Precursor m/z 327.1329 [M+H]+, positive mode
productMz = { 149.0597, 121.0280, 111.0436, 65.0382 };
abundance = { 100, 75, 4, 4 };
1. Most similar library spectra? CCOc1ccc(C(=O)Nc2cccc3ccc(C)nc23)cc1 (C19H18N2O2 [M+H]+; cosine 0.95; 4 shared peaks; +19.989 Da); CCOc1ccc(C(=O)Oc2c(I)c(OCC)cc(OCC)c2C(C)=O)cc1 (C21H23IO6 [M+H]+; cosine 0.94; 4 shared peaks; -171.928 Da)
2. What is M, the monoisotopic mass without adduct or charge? 326.1267
3. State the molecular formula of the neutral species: C18H18N2O4
4. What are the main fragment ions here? 149.0597 C9H9O2+; 121.0280 C7H5O2+; 65.0382 C5H5+
5. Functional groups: amide; imide; benzene ring
6. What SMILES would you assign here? CCOc1ccc(C(=O)NN2C(=O)C3C4C=CC(C4)C3C2=O)cc1
7. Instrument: Orbitrap ID-X
8. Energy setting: stepped or merged NCE 15/20/60
